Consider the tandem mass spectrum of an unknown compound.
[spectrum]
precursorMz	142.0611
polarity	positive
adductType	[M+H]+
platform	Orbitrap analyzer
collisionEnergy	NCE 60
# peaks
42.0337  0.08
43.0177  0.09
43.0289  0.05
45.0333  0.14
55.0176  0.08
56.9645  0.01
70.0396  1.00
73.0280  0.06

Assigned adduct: [M+H]+. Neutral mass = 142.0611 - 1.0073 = 141.0538 Da.
Unique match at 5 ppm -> C5H7N3O2 (0.0 ppm, RDBE = 4)
Consistent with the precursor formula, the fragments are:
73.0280 C3H5O2+, loss of C2H3N3
70.0396 C2H4N3+, loss of C3H4O2
55.0176 C3H3O+, loss of C2H5N3O
45.0333 C2H5O+, loss of C3H3N3O
43.0177 C2H3O+, loss of C3H5N3O
Rough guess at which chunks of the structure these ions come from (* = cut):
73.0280 *CCC(=O)O
70.0396 *n1ccnn1
55.0176 *CCC(*)=O
Correct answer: O=C(O)CCn1ccnn1 with formula C5H7N3O2
